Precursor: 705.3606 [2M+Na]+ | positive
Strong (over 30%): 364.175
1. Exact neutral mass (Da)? 341.1852
2. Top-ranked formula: C18H23N5O2
3. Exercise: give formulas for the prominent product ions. 364.175 C18H23N5NaO2+
4. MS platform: Bruker timsTOF Pro 2
5. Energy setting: 20 eV
6. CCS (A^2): 272.2
